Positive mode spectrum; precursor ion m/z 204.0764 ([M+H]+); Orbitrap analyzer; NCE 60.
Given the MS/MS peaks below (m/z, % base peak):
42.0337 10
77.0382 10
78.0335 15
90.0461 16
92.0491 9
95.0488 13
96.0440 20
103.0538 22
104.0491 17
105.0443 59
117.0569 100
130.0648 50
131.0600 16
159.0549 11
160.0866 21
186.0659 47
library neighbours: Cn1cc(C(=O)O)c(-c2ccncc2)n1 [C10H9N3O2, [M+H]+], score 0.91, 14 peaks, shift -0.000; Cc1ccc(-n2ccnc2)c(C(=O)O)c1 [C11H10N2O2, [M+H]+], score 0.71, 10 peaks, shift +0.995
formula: C10H9N3O2
fragments: 186.0659 C10H8N3O+; 160.0866 C9H10N3+; 78.0335 C5H4N+
smiles: Cn1cc(C(=O)O)c(-c2cccnc2)n1
